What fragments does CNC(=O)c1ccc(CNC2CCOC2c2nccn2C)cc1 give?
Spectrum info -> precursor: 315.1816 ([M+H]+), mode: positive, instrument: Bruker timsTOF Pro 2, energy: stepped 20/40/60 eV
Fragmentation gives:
#Product m/z|INTENSITY|Ion
90.0469|4|C7H6+
91.0549|5|C7H7+
95.0611|15|C5H7N2+
107.0497|4|C7H7O+
113.0718|7|C5H9N2O+
118.0426|4|
120.0816|92|C8H10N+
122.0801|4|
123.0560|6|C6H7N2O+
123.0925|12|C7H11N2+
135.0925|4|C8H11N2+
137.1079|6|C8H13N2+
148.0779|44|C9H10NO+
151.0875|28|C8H11N2O+
203.1187|6|C12H15N2O+
233.1295|12|C13H17N2O2+
242.1298|4|C14H16N3O+
285.1719|11|C16H21N4O+
297.1715|50|C17H21N4O+
315.1824|100|C17H23N4O2+
CCS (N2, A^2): 171.6
